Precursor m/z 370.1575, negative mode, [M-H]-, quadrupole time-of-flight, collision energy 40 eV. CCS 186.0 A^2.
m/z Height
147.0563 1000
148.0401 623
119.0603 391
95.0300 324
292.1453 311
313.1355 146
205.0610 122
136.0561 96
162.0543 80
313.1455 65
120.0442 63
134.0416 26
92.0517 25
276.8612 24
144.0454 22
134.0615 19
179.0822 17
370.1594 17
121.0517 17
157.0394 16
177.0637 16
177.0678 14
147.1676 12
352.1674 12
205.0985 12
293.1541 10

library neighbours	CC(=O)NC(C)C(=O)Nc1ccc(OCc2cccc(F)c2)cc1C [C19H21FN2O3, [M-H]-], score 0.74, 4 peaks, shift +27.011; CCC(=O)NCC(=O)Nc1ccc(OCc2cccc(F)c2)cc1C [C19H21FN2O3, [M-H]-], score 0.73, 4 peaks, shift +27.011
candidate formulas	C11H24F2N7O3P (+0.4 ppm), C20H22FN3O3 (+0.7 ppm), C20H25ClF3N (+5.4 ppm), C18H22ClN7 (+6.1 ppm); 70 CHNOPSFCl formulas within 10 ppm
formula	C20H22FN3O3
fragments	292.1453 C18H18N3O-, 148.0401 C8H6NO2-, 147.0563 C8H7N2O-, 119.0603 C7H7N2-, 95.0300 C6H4F-
smiles	NC(=O)COc1cccc(CNC(=O)N2CCCC2c2cccc(F)c2)c1
